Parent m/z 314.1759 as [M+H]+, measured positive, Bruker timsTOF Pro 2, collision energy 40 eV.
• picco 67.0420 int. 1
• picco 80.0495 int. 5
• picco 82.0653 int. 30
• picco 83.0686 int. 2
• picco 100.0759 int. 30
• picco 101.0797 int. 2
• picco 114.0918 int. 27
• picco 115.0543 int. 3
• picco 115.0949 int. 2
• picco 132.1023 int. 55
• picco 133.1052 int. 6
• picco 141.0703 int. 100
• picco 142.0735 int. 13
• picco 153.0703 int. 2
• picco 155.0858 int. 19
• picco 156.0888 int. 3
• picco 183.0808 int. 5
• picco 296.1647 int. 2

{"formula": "C19H23NO3", "smiles": "COC1CC(CO)N(C(=O)CCc2ccc3ccccc3c2)C1"}
